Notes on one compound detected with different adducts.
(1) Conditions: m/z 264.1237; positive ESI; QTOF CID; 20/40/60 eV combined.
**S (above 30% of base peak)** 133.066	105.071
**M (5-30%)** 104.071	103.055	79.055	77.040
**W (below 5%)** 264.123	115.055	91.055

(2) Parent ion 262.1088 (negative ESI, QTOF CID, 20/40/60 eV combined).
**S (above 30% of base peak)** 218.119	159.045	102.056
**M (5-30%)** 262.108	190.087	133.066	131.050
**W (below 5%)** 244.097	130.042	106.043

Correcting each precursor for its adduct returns 263.1164 from 264.1237 as [M+H]+; 263.1161 from 262.1088 as [M-H]-.
{"formula": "C14H17NO4", "fragments": "from the [M+H]+ precursor, 133.066 C9H9O+; 105.071 C8H9+; 104.071 C4H10NO2+; 103.055 C8H7+; 77.040 C6H5+", "smiles": "CCN(CC(=O)O)C(=O)C1CCOc2ccccc21"}
